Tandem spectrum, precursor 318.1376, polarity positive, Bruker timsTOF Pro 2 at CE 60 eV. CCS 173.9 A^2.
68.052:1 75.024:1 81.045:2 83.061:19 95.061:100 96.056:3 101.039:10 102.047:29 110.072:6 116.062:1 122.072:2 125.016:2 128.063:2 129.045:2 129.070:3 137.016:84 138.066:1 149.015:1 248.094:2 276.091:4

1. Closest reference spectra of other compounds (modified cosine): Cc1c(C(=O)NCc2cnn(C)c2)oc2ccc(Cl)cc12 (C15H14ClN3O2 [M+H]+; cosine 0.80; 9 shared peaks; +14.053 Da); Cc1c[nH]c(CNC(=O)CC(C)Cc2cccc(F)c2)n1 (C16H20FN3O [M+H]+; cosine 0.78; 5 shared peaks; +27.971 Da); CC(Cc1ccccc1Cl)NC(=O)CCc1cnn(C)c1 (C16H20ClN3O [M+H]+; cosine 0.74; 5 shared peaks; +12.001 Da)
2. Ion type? [M+H]+
3. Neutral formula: C17H20ClN3O
4. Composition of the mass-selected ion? C17H21ClN3O+
5. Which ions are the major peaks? 276.091 C14H15ClN3O+, 137.016 C8H6Cl+, 110.072 C5H8N3+, 102.047 C8H6+, 101.039 C8H5+, 96.056 C4H6N3+, 95.061 C5H7N2+, 83.061 C4H7N2+
6. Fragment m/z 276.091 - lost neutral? C3H6
7. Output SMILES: C1C(C)CC1(C(=O)NCc1cncn1C)c1cccc(Cl)c1
